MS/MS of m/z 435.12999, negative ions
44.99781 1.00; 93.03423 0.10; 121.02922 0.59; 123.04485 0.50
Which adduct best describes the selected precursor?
[M+HCOO]-
Molecular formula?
C20H22O8
What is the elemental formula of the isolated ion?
C21H23O10-
To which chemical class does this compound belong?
Carbohydrates and carbohydrate conjugates
SMILES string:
O=C(OCC1OC(Oc2ccccc2CO)C(O)C(O)C1O)c1ccccc1
Compound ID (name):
Populin
Which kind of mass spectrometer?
Orbitrap ID-X
CE:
60% (normalized)
